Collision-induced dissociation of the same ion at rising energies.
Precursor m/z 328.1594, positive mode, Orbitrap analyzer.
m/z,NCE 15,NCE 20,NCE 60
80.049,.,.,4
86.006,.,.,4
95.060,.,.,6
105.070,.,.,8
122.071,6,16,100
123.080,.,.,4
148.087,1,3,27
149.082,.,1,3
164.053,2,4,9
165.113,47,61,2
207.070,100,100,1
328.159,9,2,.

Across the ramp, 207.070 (C9H11N4S+) is the base peak at the low end and 122.071 (C6H8N3+) at the high end.
1. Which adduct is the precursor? [M+H]+
2. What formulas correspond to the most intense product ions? 207.070 C9H11N4S+, 165.113 C8H13N4+, 148.087 C8H10N3+, 122.071 C6H8N3+
3. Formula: C17H21N5S
4. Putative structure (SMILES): Cc1cc(C)cc(NC(=S)N2CCN(c3ncccn3)CC2)c1
